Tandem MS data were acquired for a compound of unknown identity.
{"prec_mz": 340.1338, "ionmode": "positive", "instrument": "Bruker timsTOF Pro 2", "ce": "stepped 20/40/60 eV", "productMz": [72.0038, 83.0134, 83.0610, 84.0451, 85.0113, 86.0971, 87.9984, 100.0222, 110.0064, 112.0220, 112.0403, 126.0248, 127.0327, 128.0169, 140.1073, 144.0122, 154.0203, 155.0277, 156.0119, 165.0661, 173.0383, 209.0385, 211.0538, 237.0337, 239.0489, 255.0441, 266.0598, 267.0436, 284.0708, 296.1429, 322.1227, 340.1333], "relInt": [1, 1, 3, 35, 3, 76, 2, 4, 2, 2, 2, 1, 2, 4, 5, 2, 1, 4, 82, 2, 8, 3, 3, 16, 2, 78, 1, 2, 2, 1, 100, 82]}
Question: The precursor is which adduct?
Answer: [M+H]+
Question: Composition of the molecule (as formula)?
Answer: C15H21N3O4S
Question: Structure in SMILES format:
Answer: Cc1nc(CNC(=O)C2CC(=O)N(CC(C)C)C2)sc1C(=O)O
